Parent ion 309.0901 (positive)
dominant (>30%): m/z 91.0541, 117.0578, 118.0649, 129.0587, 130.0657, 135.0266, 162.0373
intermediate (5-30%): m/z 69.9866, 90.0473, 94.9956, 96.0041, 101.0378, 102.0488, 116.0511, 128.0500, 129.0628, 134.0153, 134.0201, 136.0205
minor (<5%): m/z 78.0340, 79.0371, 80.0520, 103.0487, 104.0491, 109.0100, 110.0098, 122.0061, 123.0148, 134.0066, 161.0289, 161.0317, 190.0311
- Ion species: [M+H]+
- Which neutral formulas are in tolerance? C14H16N2O4S (-0.8 ppm), C14H13F5O2 (-2.4 ppm), C9H19F3N2O2S2 (-3.8 ppm), C12H19ClFN2O2P (-9.2 ppm); 65 CHNOPSFCl formulas within 10 ppm
- What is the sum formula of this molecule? C14H16N2O4S
- Precursor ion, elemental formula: C14H17N2O4S+
- Sum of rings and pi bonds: 8
- Which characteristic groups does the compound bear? ester, amide, alcohol, methoxy, thiophene
- Putative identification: methyl (2S)-3-hydroxy-2-{[5-methyl-2-(1H-pyrrol-1-yl)thiophen-3-yl]formamido}propanoate
- Give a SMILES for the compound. COC(=O)C(CO)NC(=O)c1cc(C)sc1-n1cccc1
- Which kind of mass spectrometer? Bruker timsTOF Pro 2
- CE: 60 eV
- Collision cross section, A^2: 164.9
